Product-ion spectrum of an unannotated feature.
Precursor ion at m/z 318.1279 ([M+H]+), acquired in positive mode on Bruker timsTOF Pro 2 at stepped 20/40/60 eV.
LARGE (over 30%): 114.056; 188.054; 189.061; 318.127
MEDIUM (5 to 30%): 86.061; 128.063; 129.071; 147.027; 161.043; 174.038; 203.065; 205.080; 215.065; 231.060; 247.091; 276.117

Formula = C16H19N3O2S
Smiles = c1cc(CNC(=O)CN(C)C(C)=O)ccc1-c1scnc1C
Name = N-{[4-(4-methyl-1,3-thiazol-5-yl)phenyl]methyl}-2-(N-methylacetamido)acetamide
